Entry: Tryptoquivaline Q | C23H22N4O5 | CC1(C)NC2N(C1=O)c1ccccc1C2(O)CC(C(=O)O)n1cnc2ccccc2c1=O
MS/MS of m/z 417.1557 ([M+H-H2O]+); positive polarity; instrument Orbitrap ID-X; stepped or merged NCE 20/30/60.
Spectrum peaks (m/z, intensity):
130.065 2 C9H8N+
147.055 6 C8H7N2O+
156.081 2 C11H10N+
167.073 4 C12H9N+
173.071 2 C10H9N2O+
182.097 8 C13H12N+
183.092 49 C12H11N2+
185.071 11 C11H9N2O+
185.108 3 C12H13N2+
197.108 8 C13H13N2+
199.123 5 C13H15N2+
207.092 2 C14H11N2+
213.103 4 C13H13N2O+
225.103 5 C14H13N2O+
227.118 3 C14H15N2O+
243.113 46 C14H15N2O2+
271.108 100 C15H15N2O3+
332.104 3 C19H14N3O3+
417.157 4 C23H21N4O4+
